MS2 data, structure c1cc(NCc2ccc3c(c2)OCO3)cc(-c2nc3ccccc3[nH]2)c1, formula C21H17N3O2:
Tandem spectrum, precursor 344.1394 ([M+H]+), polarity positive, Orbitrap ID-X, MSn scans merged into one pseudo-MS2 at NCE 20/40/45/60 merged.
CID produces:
- BIG PEAKS (> 30 %): 344.1389 [C21H18N3O2+]; 209.0947 [C13H11N3+]; 182.0837; 135.0438 [C8H7O2+]; 51.0229
- MID-SIZE PEAKS (5–30 %): 222.1027 [C14H12N3+]; 181.0759; 105.0446; 105.0333 [C7H5O+]; 95.0490 [C6H7O+]; 79.0540 [C6H7+]; 77.0384 [C6H5+]
- SMALL PEAKS (≤ 5 %): 193.0760 [C13H9N2+]; 156.0680; 92.0494 [C6H6N+]; 53.0385
